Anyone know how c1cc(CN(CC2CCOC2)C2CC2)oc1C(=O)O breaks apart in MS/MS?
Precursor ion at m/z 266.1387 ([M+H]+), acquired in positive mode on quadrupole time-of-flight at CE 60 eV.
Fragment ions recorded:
ms2 = [
    (79.0184, 100, "C5H3O+"),
    (97.0288, 33, "C5H5O2+"),
    (125.0242, 19, "C6H5O3+"),
    (69.0341, 14, "C4H5O+"),
    (67.0558, 3, "C5H7+"),
    (77.0394, 3, "C6H5+"),
    (99.0307, 2)
]
